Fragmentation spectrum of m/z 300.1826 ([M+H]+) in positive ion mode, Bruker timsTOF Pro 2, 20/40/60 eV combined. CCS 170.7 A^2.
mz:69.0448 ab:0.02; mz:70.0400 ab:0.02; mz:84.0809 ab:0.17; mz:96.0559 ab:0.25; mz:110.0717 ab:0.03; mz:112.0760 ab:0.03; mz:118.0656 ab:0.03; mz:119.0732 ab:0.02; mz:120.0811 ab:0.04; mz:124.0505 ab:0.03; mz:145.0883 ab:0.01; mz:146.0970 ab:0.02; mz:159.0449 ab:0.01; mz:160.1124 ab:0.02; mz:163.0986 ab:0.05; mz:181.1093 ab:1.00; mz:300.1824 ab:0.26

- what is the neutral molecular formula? C16H21N5O
- What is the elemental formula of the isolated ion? C16H22N5O+
- Fragmentation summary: 181.1093 C8H13N4O+, 163.0986 C8H11N4+, 120.0811 C8H10N+, 118.0656 C8H8N+, 112.0760 C6H10NO+, 96.0559 C4H6N3+, 84.0809 C5H10N+
- What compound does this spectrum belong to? N-[2-(2,3-dihydro-1H-indol-1-yl)propyl]-2-(1H-1,2,4-triazol-1-yl)propanamide
- Assigned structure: c1cccc2c1CCN2C(C)CNC(=O)C(C)n1cncn1
